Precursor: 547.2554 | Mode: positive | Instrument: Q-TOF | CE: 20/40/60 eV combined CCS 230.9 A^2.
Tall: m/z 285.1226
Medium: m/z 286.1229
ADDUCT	[2M+Na]+
FORMULA	C14H18N2O3
PRECURSOR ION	C28H36N4NaO6+
